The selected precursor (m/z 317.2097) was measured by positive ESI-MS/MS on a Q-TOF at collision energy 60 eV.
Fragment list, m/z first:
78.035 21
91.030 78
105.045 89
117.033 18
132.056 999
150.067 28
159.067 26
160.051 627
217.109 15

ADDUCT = [M+H]+
FORMULA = C16H24N6O
SMILES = CC(CN1CCN(C)CC1)NC(=O)c1cnc2c(c1)ncn2C
